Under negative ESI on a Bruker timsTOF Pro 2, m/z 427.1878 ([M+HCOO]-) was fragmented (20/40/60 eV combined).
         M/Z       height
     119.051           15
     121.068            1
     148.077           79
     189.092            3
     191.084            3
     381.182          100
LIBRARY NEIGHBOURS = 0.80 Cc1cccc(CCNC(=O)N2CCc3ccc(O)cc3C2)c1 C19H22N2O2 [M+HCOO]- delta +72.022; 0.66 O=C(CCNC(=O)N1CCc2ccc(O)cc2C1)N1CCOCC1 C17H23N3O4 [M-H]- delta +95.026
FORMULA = C22H26N2O4
GROUPS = phenol; urea; benzene ring
SMILES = c1(O)ccc2c(c1)CN(C(=O)NC(c1ccc3c(c1)OCCO3)C(C)C)CC2
NAME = N-[1-(2,3-dihydro-1,4-benzodioxin-6-yl)-2-methylpropyl]-7-hydroxy-1,2,3,4-tetrahydroisoquinoline-2-carboxamide
